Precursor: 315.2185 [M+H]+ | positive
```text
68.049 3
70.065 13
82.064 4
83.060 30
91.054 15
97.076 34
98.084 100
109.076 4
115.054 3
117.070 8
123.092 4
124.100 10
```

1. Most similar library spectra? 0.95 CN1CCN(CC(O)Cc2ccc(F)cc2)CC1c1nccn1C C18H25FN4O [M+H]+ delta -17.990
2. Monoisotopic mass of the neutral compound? 314.2107
3. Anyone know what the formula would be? C18H26N4O
4. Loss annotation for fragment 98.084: C13H17N2O
5. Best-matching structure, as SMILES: CN1CCN(CC(O)Cc2ccccc2)CC1c1nccn1C
6. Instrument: Bruker timsTOF Pro 2
7. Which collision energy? 60 eV
8. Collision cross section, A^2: 176.6
